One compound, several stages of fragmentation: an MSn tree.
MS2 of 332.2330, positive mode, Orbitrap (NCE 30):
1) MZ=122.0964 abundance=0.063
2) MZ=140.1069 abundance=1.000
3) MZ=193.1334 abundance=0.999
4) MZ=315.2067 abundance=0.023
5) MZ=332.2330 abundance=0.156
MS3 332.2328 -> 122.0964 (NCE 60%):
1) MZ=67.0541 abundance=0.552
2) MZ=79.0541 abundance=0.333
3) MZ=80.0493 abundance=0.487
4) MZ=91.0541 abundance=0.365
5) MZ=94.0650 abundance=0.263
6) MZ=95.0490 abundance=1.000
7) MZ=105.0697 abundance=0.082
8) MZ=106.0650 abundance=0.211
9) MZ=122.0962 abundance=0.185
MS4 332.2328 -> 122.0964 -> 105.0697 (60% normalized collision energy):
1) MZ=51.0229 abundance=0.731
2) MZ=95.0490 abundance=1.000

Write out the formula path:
C19H30N3O2+ -(C11H18N2O2)-> C8H12N+ -(H3N)-> C8H9+
What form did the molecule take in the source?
[M+H]+
Composition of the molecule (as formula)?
C19H29N3O2
Best-matching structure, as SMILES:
COc1cccc(N2CCN(C(=O)CCC3CCNCC3)CC2)c1
